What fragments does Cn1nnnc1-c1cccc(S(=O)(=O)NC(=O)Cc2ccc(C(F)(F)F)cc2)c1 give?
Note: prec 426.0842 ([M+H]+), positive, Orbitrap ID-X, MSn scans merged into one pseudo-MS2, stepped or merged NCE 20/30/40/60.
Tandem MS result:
m/z	INTENSITY (%)	assignment
90.0463	10
99.0228	37	C8H3+
109.0447	12	C7H6F+
117.0572	42
119.0291	14	C8H4F+
139.0353	14	C8H5F2+
147.0352	32
159.0416	9	C8H6F3+
167.0304	100	C9H5F2O+
197.0379	62
198.0219	14	C8H8NO3S+
406.0772	13	C17H14F2N5O3S+
